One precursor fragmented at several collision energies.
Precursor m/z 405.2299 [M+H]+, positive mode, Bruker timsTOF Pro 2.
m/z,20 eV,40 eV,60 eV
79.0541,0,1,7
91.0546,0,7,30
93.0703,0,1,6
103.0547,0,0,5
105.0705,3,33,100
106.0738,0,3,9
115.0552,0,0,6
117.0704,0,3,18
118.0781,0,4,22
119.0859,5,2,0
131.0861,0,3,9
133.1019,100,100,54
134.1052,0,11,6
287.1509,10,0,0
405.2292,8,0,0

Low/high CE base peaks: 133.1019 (C10H13+) / 105.0705 (C8H9+).
Neutral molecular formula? C24H28N4O2
Structure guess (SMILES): c1cnn(Cc2ccc(C(C)C)cc2)c1NC(=O)C(=O)NC(C)(C)c1ccccc1
